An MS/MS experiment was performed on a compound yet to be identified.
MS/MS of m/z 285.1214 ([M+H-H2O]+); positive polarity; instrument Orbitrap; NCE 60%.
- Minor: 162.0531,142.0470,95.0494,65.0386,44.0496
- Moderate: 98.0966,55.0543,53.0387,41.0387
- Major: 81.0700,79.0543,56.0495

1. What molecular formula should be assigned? C14H17F3N2O2
2. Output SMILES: O=C(NCCC(O)C1CC1)Nc1cccc(C(F)(F)F)c1
